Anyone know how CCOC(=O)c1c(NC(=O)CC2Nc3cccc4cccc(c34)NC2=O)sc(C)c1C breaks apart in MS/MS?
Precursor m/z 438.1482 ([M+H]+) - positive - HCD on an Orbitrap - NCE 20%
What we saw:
major (>30%): 197.0707; 239.0815
moderate (5-30%): 169.0759; 196.0424; 234.0220; 360.1317; 392.1073
minor (<5%): 154.0313; 200.0734
